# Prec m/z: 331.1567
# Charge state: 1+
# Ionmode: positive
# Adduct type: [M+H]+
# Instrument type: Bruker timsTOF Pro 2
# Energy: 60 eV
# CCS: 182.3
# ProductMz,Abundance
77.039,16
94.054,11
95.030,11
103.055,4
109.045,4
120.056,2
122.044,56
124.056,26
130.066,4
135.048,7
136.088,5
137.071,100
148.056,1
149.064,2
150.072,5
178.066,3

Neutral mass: 330.1492. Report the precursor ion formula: C17H20FN4O2+. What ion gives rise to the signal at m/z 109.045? C7H6F+. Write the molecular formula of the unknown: C17H19FN4O2. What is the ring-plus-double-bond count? 10. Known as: N-[1-(2-fluorophenyl)-2-oxopyrrolidin-3-yl]-5-(propan-2-yl)-1H-pyrazole-3-carboxamide. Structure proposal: CC(C)c1cc(C(=O)NC2CCN(c3ccccc3F)C2=O)n[nH]1.
